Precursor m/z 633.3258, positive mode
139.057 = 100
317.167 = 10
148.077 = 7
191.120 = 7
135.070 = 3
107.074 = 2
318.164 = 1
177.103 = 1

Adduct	[2M+H]+
Formula	C18H21FN2O2
Precursor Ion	C36H43F2N4O4+
Smiles	COc1ccc(CN(C)C(=O)c2cccc(N(C)C)c2)cc1F
Instrument	Bruker timsTOF Pro 2
Collision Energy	60 eV
Ccs	247.6
